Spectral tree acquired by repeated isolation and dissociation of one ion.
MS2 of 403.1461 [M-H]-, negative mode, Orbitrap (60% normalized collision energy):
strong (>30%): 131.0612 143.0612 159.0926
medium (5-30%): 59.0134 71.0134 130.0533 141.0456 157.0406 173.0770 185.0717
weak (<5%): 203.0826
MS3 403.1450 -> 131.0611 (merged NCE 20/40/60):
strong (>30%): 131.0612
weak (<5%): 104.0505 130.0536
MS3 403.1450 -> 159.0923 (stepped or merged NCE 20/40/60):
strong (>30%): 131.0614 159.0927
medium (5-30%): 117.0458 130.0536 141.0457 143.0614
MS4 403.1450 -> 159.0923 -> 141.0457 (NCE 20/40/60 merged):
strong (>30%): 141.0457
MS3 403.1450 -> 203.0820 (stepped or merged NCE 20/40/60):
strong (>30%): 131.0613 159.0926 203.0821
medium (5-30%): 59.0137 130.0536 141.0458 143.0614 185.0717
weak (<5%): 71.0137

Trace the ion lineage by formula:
C24H20FN2O3- -(C16H13FO3)-> C8H7N2-
C24H20FN2O3- -(C14H9FO3)-> C10H11N2- -(CH6)-> C9H5N2-
C24H20FN2O3- -(C13H9FO)-> C11H11N2O2-
Q: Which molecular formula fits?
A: C24H21FN2O3
Q: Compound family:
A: Naphthalenes
Q: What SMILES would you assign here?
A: CC(C(=O)Nc1cc(C#N)ccc1CCCC(=O)O)c1ccc(F)c2ccccc12
Q: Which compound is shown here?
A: ONO-AE3-208
